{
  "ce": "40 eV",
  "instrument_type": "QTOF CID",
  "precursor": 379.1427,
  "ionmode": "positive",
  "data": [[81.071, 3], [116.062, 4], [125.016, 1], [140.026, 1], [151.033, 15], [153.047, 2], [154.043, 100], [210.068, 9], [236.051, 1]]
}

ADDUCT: [M+H]+
FORMULA: C19H23ClN2O4
SMILES: CN1C(=O)CC(C(=O)NC2CCC(C(=O)O)CC2)C1c1cccc(Cl)c1
